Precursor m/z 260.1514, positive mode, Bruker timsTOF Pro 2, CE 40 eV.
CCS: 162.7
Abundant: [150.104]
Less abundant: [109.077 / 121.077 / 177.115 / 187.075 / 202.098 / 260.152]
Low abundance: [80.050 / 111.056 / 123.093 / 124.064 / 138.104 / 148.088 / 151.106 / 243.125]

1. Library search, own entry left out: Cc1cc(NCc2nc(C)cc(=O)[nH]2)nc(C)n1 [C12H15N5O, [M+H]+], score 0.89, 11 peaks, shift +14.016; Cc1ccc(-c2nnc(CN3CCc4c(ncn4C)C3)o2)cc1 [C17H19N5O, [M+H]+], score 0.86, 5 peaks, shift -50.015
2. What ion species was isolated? [M+H]+
3. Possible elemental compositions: C13H17N5O (+3.1 ppm), C11H22N3O2P (-3.2 ppm), C12H22ClN3O (-3.9 ppm), C7H19F2N5O3 (-5.7 ppm), C10H21N5OS (-9.9 ppm); 9 CHNOPSFCl formulas within 10 ppm
4. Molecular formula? C13H17N5O
5. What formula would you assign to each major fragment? 243.125 C13H15N4O+; 150.104 C8H12N3+; 138.104 C7H12N3+; 123.093 C7H11N2+; 121.077 C7H9N2+; 111.056 C5H7N2O+; 109.077 C6H9N2+
6. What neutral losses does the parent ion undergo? H3N (ammonia) to 243.125
7. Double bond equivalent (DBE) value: 8
8. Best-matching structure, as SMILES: Cc1cc(=O)[nH]c(CNc2nc(C)nc(C)c2C)n1
